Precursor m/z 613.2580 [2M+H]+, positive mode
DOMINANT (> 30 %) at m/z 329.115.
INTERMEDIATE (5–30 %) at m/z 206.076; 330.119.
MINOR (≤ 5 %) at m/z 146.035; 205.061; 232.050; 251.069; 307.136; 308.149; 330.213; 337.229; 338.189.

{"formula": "C13H18N6OS", "rdbe": "8", "smiles": "Cn1cc(NC(=O)Nc2nnc(CC3CCCC3)s2)cn1", "instrument": "Bruker timsTOF Pro 2", "collision_energy": "20/40/60 eV combined", "ccs": "246.6"}
